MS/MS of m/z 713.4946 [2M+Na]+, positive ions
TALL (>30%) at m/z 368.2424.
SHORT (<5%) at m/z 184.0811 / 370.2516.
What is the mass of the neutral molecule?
345.2529
Determine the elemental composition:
C19H31N5O
Annotate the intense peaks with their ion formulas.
368.2424 C19H31N5NaO+
MS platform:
Bruker timsTOF Pro 2
Which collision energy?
20/40/60 eV combined
Collision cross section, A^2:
269.5
